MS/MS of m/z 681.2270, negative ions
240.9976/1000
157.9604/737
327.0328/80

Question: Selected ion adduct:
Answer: [2M-H]-
Question: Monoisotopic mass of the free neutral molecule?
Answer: 341.1187
Question: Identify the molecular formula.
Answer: C15H17F2N3O4
Question: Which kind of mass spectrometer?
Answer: Bruker timsTOF Pro 2
Question: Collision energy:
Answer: 60 eV
Question: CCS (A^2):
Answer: 257.3
